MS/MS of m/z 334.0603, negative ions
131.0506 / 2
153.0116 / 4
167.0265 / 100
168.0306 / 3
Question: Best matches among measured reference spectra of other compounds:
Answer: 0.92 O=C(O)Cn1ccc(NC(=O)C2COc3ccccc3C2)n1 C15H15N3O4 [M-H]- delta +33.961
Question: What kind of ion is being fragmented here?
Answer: [M-H]-
Question: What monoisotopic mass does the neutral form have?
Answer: 335.0673
Question: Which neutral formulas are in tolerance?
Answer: C15H14ClN3O4 (+0.9 ppm), C19H8F3N3 (+1.6 ppm), C9H20F2N3O2PS2 (-8.0 ppm); 86 CHNOPSFCl formulas within 10 ppm
Question: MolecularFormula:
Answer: C15H14ClN3O4
Question: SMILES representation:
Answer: O=C(Nc1ccn(CC(=O)O)n1)C1COc2ccc(Cl)cc2C1
Question: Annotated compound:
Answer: 2-[3-(6-chloro-3,4-dihydro-2H-1-benzopyran-3-amido)-1H-pyrazol-1-yl]acetic acid
Question: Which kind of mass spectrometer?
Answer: Bruker timsTOF Pro 2
Question: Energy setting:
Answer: 60 eV
Question: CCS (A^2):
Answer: 183.4
